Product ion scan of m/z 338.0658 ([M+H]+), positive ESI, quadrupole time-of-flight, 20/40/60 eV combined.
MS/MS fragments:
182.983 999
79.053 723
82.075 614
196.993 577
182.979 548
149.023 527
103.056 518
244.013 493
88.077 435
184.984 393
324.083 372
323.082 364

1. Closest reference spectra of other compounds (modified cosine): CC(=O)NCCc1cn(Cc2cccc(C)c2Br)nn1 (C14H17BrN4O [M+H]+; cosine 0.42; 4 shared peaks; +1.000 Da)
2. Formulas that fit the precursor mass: C12H12FN7S2 (+1.7 ppm), C12H12N5O5P (+2.7 ppm), C13H14F3NO4S (-3.1 ppm), C10H22Cl2NO5P (-8.1 ppm); 95 CHNOPSFCl formulas within 10 ppm
3. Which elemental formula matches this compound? C13H14F3NO4S
4. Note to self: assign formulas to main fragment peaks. 182.979 C7H2FNO2S+; 149.023 C6H7F2S+; 79.053 C6H7+
5. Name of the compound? 2-methyl-1-[2-(trifluoromethyl)benzenesulfonyl]pyrrolidine-2-carboxylic acid
6. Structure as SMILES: CC1(C(=O)O)CCCN1S(=O)(=O)c1ccccc1C(F)(F)F
